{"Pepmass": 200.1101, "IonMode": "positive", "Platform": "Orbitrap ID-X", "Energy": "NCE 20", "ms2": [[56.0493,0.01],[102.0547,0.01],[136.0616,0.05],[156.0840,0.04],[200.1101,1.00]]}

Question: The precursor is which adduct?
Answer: [M+H]+
Question: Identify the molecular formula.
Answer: C10H17NOS
Question: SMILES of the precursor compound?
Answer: CC1OC2(CS1)CN1CCC2CC1
Question: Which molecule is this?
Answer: Cevimeline
